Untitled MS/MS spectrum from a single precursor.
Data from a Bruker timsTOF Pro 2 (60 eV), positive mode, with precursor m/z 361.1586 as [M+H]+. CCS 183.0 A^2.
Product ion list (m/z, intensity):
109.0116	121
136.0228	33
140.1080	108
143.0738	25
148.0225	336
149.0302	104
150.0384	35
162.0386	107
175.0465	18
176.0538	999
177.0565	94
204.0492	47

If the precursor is [M+H]+, then M = 361.1586 - 1.0073 = 360.1513 Da.
87 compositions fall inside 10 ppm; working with C19H24N2O3S (+1.6 ppm; RDBE 9).
Product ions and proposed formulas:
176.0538 C10H10NS+, loss of C9H15NO3
162.0386 C9H8NS+, loss of C10H17NO3
149.0302 C8H7NS+, loss of C11H18NO3
148.0225 C8H6NS+, loss of C11H19NO3
140.1080 C8H14NO+, loss of C11H11NO2S
This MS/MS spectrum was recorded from O=C(O)CCC1CCCCN1C(=O)CCCc1nc2ccccc2s1, which has the formula C19H24N2O3S.
WARNING: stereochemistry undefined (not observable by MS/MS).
